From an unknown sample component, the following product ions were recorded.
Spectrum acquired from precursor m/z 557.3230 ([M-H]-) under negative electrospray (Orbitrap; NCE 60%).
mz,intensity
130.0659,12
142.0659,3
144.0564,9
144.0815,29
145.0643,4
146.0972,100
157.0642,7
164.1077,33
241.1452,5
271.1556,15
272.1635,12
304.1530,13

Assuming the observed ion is [M-H]-, M is 557.3230 + 1.0073 = 558.3303 Da.
5 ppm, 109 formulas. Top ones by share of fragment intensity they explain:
C27H42F4N6O2 -0.5 ppm, 100%
C26H43N10O2P -1.0 ppm, 100%
C27H43ClN10O -1.3 ppm, 100%
C25H47N6O6P +1.4 ppm, 100%
C32H42N6O3 -2.8 ppm, 100%
Coverage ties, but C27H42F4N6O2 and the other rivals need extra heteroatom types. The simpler C32H42N6O3 is right (-2.8 ppm; RDBE 15).
With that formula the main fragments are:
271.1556 C15H19N4O-, loss of C17H22N2O2
241.1452 C14H17N4-, loss of C18H24N2O3
164.1077 C10H14NO-, loss of C22H27N5O2
146.0972 C10H12N-, loss of C22H29N5O3
144.0815 C10H10N-, loss of C22H31N5O3
142.0659 C10H8N-, loss of C22H33N5O3
130.0659 C9H8N-, loss of C23H33N5O3
Product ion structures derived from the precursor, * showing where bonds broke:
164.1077 *Nc1cc(C)ccc1CCCO
Match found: C32H42N6O3 / N(CCCN1CCOCC1)c1nc2ccc(CNc3cc(C)ccc3CCCO)cc2n1Cc1nc(C)ccc1O
